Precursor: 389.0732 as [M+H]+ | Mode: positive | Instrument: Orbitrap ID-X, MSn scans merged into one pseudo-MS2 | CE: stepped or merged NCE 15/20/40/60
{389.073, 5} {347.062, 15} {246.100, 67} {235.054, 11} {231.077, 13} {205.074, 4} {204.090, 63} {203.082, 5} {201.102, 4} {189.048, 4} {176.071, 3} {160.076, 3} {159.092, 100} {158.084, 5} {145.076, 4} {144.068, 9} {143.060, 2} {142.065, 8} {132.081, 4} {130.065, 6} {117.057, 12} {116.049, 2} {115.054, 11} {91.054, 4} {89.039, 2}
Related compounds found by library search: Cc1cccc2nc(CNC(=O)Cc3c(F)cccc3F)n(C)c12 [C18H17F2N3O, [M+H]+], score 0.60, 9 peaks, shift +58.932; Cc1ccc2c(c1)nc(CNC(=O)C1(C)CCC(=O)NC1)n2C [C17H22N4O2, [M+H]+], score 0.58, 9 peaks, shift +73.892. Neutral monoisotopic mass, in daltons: 388.0648. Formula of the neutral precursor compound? C19H17ClN2O3S. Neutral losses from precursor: C2H2O (ketene) to 347.062. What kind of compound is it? Indoles and derivatives / Indolyl carboxylic acids and derivatives. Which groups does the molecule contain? carboxylic acid, amide, benzene ring, indole, aryl chloride. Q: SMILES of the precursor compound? CC(=O)Nc1cccc2c1c(Sc1ccc(Cl)cc1)c(C)n2CC(=O)O.
